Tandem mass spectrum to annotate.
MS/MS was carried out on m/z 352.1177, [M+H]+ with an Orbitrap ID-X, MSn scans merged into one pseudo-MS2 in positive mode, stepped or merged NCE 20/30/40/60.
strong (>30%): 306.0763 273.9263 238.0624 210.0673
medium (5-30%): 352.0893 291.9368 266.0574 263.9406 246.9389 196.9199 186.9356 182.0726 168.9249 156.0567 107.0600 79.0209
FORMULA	C20H17NO5
SMILES	CCOC(=O)c1c(-c2ccc(OC)cc2)oc2ccc(OCC#N)cc12
